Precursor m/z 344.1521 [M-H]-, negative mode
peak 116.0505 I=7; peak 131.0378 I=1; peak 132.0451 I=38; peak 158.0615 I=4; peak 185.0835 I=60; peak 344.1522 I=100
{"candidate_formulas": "C9H24FN7O4S (-0.2 ppm), C20H19N5O (+1.2 ppm), C12H29ClN3O4P (+2.8 ppm), C17H23N5OS (-8.6 ppm); 47 CHNOPSFCl formulas within 10 ppm", "formula": "C20H19N5O", "fragments": "185.0835 C10H9N4-; 158.0615 C10H8NO-; 132.0451 C8H6NO-; 116.0505 C8H6N-", "smiles": "Cc1cc(NCCN2C(=O)Cc3ccccc32)nc(-c2ccncc2)n1", "instrument": "Bruker timsTOF Pro 2", "collision_energy": "stepped 20/40/60 eV", "ccs": "192.3"}
